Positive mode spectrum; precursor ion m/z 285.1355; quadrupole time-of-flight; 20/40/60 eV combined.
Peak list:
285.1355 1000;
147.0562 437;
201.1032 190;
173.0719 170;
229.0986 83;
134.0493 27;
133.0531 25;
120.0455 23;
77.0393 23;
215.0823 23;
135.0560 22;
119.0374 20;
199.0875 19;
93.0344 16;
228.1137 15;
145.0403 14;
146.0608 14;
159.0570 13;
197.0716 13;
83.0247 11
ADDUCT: [M+H]+
FRAGMENTS: 201.1032 C12H13N2O+; 173.0719 C10H9N2O+; 147.0562 C8H7N2O+
DIAGNOSTIC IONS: 77.0393 = phenyl
FORMULA: C15H16N4O2
RDBE: 10
GROUPS: aniline nitrogen; benzene ring; piperidine
SMILES: c1cccc2nc(N3CCC(c4nc(C)no4)CC3)oc12
